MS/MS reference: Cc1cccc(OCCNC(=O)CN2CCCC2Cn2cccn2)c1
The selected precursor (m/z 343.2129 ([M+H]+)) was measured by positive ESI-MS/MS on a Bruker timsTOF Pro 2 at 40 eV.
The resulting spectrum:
#M/Z	RA
84.081	0.056
96.081	1.000
112.076	0.060
113.072	0.038
124.076	0.029
137.108	0.023
164.115	0.107
275.175	0.054
